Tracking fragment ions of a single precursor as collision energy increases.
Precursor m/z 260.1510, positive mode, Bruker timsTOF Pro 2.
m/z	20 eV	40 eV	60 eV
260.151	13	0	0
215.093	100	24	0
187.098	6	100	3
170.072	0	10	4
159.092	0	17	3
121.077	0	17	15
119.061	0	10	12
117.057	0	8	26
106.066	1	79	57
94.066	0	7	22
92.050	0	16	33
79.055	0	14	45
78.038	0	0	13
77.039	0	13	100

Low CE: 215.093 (C11H11N4O+) most intense. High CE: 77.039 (C6H5+) most intense.
adduct: [M+H]+
formula: C13H17N5O
smiles: Cc1ccc(CNc2[nH]ncc2C(=O)N(C)C)nc1
